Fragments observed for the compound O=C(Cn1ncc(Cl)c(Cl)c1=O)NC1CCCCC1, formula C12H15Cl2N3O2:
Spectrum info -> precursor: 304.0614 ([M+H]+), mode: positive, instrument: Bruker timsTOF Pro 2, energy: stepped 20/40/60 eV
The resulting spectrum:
83.086,9
84.984,4
94.945,5
100.113,36
106.945,11
120.961,2
122.940,3
149.951,20
176.962,100
204.957,64
221.984,3
304.063,5
Ion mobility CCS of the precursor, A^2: 167.5
